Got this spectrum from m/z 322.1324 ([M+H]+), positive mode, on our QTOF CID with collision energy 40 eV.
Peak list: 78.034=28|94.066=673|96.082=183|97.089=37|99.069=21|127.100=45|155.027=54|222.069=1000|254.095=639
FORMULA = C16H20ClN3O2
SMILES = COC1CC(c2ncc[nH]2)N(CCOc2ccccc2Cl)C1
NAME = 2-[(2S,4R)-1-[2-(2-chlorophenoxy)ethyl]-4-methoxypyrrolidin-2-yl]-1H-imidazole
